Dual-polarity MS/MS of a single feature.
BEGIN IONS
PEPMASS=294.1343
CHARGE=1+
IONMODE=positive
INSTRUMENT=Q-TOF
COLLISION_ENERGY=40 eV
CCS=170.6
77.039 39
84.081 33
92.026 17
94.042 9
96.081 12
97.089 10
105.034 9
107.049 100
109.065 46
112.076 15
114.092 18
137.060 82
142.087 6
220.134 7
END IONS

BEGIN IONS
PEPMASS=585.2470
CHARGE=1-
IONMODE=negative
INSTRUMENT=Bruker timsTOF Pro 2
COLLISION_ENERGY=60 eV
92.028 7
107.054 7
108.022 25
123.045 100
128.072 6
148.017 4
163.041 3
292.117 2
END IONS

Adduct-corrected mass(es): 293.1270 from 294.1343 as [M+H]+, 293.1271 from 585.2470 as [2M-H]-.
Formula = C15H19NO5
Fragments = from the [2M-H]- precursor, 163.041 C9H7O3-; 128.072 C6H10NO2-; 123.045 C7H7O2-; 108.022 C6H4O2-; 92.028 C6H4O-
Smiles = COc1cccc(OCC(=O)N2CCCC2(C)C(=O)O)c1
